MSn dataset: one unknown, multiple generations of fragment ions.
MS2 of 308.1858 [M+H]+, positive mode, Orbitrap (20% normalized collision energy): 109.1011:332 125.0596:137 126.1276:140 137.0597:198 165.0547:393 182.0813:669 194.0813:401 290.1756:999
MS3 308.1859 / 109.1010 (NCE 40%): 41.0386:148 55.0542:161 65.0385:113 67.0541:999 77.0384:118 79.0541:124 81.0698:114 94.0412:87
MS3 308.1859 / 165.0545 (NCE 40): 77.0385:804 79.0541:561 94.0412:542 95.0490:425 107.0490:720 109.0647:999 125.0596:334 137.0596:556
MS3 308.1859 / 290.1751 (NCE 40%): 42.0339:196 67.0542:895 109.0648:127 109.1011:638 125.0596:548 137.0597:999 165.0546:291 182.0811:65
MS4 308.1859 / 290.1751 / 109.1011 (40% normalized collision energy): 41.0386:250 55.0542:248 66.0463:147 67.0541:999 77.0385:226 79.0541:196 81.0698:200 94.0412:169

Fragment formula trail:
C17H26NO4+, minus C9H13NO4 gives C8H13+
C17H26NO4+, minus C8H17NO gives C9H9O3+
C17H26NO4+, minus H2O gives C17H24NO3+, minus C9H11NO3 gives C8H13+
So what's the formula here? C17H25NO4
Structure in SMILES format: c1cc(OC)cc(OCC(=O)NCC(O)C2CCCCC2)c1
